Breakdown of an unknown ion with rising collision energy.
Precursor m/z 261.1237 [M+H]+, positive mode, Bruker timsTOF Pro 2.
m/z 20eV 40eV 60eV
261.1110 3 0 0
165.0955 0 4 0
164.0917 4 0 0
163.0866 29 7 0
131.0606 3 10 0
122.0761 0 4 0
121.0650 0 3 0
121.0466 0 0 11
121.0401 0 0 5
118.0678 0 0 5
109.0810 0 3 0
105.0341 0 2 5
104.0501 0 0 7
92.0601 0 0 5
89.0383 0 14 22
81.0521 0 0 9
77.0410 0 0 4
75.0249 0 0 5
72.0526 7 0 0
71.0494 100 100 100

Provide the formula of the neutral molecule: C14H16N2O3. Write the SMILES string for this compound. COCc1cccc(-c2noc(C3CCCO3)n2)c1.
